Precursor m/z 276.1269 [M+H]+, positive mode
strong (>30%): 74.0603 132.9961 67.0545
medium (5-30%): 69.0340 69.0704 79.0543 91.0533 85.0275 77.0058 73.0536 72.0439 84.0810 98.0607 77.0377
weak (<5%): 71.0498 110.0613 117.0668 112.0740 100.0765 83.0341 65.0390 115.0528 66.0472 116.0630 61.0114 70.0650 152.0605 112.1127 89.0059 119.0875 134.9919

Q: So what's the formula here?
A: C12H21NO4S
Q: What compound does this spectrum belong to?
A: N-cyclopentyl-2-(oxolane-3-sulfonyl)propanamide
Q: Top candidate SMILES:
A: C1(NC(=O)C(C)S(=O)(=O)C2CCOC2)CCCC1
Q: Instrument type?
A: Bruker timsTOF Pro 2
Q: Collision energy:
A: 60 eV
Q: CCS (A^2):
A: 159.1
